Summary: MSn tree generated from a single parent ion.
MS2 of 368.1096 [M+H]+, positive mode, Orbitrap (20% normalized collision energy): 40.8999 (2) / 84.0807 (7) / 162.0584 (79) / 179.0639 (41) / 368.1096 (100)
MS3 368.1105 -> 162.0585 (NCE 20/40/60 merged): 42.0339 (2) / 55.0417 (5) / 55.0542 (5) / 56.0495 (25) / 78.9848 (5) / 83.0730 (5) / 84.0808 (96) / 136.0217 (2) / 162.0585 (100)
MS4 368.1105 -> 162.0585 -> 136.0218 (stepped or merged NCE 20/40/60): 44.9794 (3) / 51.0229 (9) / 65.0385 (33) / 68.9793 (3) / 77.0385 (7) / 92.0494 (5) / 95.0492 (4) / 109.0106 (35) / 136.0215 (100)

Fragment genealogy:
C16H22N3O3S2+ -(C10H10N2OS)-> C6H12NO2S+
So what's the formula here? C16H21N3O3S2. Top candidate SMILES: C1CCCC(C(=O)Nc2nc3cc(C)cc(C)c3s2)N1S(C)(=O)=O.
